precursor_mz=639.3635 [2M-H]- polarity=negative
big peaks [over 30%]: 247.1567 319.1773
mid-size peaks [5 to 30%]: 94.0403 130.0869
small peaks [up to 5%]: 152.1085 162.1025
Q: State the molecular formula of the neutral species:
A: C16H24N4O3
Q: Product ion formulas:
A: 319.1773 C16H23N4O3-, 247.1567 C13H19N4O-, 130.0869 C6H12NO2-, 94.0403 C4H4N3-
Q: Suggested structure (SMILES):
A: CC(C)N(CCC(=O)O)C(=O)C1CCN(c2cnccn2)CC1
Q: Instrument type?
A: Bruker timsTOF Pro 2
Q: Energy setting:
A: stepped 20/40/60 eV
Q: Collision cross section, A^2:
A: 258.8
